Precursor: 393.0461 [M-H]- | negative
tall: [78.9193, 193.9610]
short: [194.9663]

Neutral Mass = 394.0528
Formula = C17H19BrN2O4
Rdbe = 9
Smiles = O=C(O)CCN(C(=O)c1[nH]c2ccccc2c1Br)C1CCOCC1
Instrument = Bruker timsTOF Pro 2
Collision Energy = 60 eV
Ccs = 183.2
